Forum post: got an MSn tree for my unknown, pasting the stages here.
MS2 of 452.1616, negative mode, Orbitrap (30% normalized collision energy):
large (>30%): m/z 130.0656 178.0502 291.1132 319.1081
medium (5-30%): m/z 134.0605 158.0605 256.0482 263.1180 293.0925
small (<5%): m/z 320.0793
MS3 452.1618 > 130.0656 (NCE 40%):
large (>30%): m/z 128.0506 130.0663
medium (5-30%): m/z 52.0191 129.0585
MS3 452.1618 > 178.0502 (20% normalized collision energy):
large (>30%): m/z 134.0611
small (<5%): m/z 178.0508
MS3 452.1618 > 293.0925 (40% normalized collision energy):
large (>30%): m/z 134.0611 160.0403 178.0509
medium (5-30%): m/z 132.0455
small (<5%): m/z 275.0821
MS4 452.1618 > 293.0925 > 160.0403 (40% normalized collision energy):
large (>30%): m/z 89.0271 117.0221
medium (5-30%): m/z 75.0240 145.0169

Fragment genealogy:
C27H22N3O4- -(C18H14N2O4)-> C9H8N-
C27H22N3O4- -(C10H9NO)-> C17H13N2O3- -(C8H7NO)-> C9H6NO2-
How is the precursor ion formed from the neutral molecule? [M-H]-
Provide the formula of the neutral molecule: C27H23N3O4
Structural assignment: Cc1ccccc1NC(=O)C1CCc2ccccc2N1C(=O)c1ccc2c(c1)C(=O)N(C)C2=O
